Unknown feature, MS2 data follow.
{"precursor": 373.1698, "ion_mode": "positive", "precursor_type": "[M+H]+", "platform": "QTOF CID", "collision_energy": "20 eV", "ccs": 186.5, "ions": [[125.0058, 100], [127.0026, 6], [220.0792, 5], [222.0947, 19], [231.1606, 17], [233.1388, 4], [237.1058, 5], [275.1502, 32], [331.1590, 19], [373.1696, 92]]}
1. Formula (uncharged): C19H24N4O2S
2. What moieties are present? amide, thiophene, pyrimidine
3. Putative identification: N-[1-(3-methylthiophene-2-carbonyl)azepan-4-yl]-N-[(pyrimidin-5-yl)methyl]acetamide
4. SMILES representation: CC(=O)N(Cc1cncnc1)C1CCCN(C(=O)c2sccc2C)CC1
